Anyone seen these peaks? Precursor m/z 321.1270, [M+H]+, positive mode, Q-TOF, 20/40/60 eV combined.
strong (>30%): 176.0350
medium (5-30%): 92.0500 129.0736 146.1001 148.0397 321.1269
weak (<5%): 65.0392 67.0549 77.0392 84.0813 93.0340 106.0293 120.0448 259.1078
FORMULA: C16H20N2O3S
SMILES: CCSC1CCCC1NC(=O)c1cccc2c1NC(=O)CO2
NAME: N-[2-(ethylsulfanyl)cyclopentyl]-3-oxo-3,4-dihydro-2H-1,4-benzoxazine-5-carboxamide
